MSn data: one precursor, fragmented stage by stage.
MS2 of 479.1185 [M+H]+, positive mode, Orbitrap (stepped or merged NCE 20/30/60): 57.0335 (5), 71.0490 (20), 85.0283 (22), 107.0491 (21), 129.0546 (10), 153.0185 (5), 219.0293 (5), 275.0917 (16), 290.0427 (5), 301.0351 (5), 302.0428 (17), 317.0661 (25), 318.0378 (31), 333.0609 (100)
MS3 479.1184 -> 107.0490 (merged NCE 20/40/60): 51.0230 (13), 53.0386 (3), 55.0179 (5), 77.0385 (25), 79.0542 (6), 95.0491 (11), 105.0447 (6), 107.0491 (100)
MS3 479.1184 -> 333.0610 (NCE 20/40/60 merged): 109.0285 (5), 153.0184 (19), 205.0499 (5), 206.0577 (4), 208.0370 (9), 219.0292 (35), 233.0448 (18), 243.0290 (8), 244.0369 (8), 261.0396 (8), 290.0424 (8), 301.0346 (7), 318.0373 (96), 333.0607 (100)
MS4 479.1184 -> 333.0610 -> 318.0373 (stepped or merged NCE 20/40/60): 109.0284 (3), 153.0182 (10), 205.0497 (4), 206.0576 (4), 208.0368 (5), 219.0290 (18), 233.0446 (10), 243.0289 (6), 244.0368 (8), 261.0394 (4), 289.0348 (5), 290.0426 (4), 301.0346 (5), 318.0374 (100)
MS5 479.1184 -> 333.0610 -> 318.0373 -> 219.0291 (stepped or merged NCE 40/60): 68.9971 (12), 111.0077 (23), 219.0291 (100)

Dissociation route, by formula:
C22H23O12+ -(C15H16O11)-> C7H7O+
C22H23O12+ -(C6H10O4)-> C16H13O8+ -(CH3)-> C15H10O8+ -(C4H3O3)-> C11H7O5+
Question: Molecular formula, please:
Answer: C22H22O12
Question: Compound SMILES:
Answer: COc1c(O)cc(-c2oc3cc(O)cc(O)c3c(=O)c2OC2OC(C)C(O)C(O)C2O)cc1O
Question: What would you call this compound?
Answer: Mearnsitrin
Question: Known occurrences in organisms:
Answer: Syzygium samarangense, Acacia silvestris and 5 more
